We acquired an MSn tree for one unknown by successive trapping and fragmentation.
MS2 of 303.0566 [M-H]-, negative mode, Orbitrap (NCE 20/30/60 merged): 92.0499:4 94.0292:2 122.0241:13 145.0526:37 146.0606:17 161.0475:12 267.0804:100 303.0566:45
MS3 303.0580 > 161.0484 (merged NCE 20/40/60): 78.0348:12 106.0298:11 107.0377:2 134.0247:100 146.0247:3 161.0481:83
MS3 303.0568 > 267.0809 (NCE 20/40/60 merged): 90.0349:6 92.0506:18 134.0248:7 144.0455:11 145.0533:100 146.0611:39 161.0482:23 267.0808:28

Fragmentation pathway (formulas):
C12H16ClN2O3S- -(ClH)-> C12H15N2O3S-
1. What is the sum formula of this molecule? C12H17ClN2O3S
2. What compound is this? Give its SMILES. CC(C)NS(=O)(=O)c1ccc(NC(=O)C(C)Cl)cc1
